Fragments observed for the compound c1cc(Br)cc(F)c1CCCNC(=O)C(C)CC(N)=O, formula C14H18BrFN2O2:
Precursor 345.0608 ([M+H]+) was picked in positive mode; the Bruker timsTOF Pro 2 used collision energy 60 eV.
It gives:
|mass/charge|Rel. Int.|Annotation|
|---:|---:|---:|
|186.955|100|C7H5BrF+|
|108.038|14|C7H5F+|
|134.053|7|C9H7F+|
|135.061|6|C9H8F+|
|107.030|4|C7H4F+|
|136.069|3|C9H9F+|
CCS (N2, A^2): 167.4
